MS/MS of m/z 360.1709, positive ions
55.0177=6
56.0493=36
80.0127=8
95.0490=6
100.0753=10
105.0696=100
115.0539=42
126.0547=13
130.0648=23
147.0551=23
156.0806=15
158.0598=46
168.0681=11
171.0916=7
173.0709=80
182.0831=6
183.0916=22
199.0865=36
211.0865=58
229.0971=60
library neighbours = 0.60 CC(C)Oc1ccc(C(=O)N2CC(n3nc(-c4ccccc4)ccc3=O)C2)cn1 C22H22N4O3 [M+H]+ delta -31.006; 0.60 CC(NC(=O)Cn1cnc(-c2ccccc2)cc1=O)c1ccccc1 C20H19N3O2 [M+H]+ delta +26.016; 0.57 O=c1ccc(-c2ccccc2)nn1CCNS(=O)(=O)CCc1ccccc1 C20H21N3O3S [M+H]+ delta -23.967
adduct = [M+H]+
candidate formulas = C22H21N3O2 (+0.7 ppm), C16H26ClF4NO (-0.8 ppm), C9H20F3N9O3 (-1.4 ppm), C17H24F3N3S (-1.9 ppm), C12H27FN3O6P (+4.1 ppm); 34 CHNOPSFCl formulas within 5 ppm
formula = C22H21N3O2
groups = amide; benzene ring
smiles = O=C(Cc1ccccc1C)N1CC(n2nc(-c3ccccc3)ccc2=O)C1
instrument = Orbitrap ID-X
collision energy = NCE 60%
